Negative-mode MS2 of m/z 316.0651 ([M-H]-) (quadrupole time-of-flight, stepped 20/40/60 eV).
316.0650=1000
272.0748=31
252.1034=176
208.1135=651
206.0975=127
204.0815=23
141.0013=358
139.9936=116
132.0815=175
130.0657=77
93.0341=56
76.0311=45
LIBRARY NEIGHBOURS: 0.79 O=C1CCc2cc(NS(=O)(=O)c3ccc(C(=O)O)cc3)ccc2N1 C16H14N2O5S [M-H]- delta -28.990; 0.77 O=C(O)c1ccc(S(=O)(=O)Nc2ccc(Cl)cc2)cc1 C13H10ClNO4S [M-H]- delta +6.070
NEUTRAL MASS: 317.0722
CANDIDATE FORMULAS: C16H15NO4S (+0.6 ppm), C9H10ClF2N9 (+2.5 ppm), C11H22Cl2NO3P (+3.0 ppm), C8H15Cl2F2N7 (-3.2 ppm); 56 CHNOPSFCl formulas within 10 ppm
FORMULA: C16H15NO4S
FRAGMENTS: 272.0748 C15H14NO2S-; 141.0013 C6H5O2S-; 139.9936 C6H4O2S-; 132.0815 C9H10N-; 130.0657 C9H8N-; 93.0341 C6H5O-; 76.0311 C6H4-
NEUTRAL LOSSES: CO2 (carbon dioxide) to 272.0748
NAME: 4-[(2,3-dihydro-1H-inden-5-yl)sulfamoyl]benzoic acid
SMILES: c1(C(=O)O)ccc(S(=O)(=O)Nc2ccc3c(c2)CCC3)cc1
